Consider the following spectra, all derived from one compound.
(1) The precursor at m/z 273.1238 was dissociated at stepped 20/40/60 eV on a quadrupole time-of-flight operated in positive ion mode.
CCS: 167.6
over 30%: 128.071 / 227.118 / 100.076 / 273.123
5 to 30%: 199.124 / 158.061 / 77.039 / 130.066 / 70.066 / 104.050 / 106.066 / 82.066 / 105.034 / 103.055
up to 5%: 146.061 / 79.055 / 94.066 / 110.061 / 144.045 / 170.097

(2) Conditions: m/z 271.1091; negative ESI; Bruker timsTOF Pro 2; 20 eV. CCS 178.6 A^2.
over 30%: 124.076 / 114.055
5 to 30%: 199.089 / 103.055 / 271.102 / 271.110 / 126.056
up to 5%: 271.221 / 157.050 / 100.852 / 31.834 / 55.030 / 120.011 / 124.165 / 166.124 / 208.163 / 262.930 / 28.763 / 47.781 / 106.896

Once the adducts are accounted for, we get 272.1165 from 273.1238 as [M+H]+, 272.1164 from 271.1091 as [M-H]-.
{"formula": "C15H16N2O3", "fragments": "from the [M+H]+ precursor, 227.118 C14H15N2O+; 199.124 C13H15N2+; 158.061 C10H8NO+; 128.071 C6H10NO2+; 100.076 C5H10NO+", "smiles": "O=C(O)C1CCCN1Cc1cc(-c2ccccc2)no1"}
